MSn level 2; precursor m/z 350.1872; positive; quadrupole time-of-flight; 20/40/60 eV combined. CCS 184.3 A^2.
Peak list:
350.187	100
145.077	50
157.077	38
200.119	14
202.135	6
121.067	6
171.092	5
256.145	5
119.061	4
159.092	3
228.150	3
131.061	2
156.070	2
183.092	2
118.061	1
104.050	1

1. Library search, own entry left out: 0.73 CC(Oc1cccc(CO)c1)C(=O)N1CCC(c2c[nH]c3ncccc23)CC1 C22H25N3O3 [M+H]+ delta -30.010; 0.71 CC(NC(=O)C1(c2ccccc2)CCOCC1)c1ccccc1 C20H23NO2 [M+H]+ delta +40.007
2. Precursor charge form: [M+H]+
3. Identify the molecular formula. C21H23N3O2
4. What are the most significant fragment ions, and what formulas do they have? 256.145 C15H18N3O+; 202.135 C12H16N3+; 200.119 C12H14N3+; 171.092 C11H11N2+; 157.077 C10H9N2+; 145.077 C9H9N2+; 121.067 C8H9O+; 119.061 C7H7N2+
5. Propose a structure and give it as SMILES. CC(Oc1ccccc1)C(=O)N1CCC(c2c[nH]c3ncccc23)CC1
